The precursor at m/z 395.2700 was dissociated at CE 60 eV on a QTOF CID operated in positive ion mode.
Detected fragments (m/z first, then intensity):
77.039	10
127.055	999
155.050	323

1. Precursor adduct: [M+H]+
2. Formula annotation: C25H34N2O2
3. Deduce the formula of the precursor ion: C25H35N2O2+
4. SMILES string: C(NC(=O)C1CCN(C(=O)c2cccc3ccccc23)CC1)C(CC)CCCC
5. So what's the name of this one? N-(2-ethylhexyl)-1-(naphthalene-1-carbonyl)piperidine-4-carboxamide
